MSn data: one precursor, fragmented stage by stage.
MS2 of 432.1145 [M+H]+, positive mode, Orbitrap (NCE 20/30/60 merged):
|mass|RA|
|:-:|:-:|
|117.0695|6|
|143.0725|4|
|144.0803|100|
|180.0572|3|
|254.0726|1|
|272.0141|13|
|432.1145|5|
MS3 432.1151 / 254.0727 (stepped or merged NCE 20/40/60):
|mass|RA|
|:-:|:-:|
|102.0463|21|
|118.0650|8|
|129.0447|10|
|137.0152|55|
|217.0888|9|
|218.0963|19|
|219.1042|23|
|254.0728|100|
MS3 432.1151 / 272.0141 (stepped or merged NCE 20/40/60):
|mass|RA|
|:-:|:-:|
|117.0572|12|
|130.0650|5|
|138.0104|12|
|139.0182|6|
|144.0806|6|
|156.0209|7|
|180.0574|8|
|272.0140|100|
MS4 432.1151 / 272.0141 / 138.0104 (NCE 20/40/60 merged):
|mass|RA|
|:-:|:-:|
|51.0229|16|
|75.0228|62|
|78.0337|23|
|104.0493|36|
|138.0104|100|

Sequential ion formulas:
C21H23ClN3O3S+, minus C10H12N2 gives C11H11ClNO3S+, minus C4H6O3S gives C7H5ClN+
formula	C21H22ClN3O3S
smiles	O=C(NCCc1c[nH]c2ccccc12)c1ccc(Cl)c(N2CCCCS2(=O)=O)c1
